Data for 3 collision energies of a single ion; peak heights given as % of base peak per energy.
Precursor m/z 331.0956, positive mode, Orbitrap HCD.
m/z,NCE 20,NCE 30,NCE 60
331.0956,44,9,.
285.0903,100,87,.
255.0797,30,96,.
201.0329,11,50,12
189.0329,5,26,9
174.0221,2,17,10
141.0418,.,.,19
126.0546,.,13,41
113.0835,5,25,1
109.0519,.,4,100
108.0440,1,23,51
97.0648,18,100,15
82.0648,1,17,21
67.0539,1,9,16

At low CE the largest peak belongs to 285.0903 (C12H17N2O4S+); by high CE, 109.0519 (C6H7NO+) is largest.
Precursor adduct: [M+H]+. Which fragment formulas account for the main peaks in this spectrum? 285.0903 C12H17N2O4S+; 255.0797 C11H15N2O3S+; 201.0329 C7H9N2O3S+; 189.0329 C6H9N2O3S+; 174.0221 C6H8NO3S+; 141.0418 C6H7NO3+; 126.0546 C6H8NO2+; 113.0835 C6H11NO+. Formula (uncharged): C13H18N2O6S. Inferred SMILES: COc1cncc(S(=O)(=O)NCC2(C(=O)O)CCOCC2)c1.
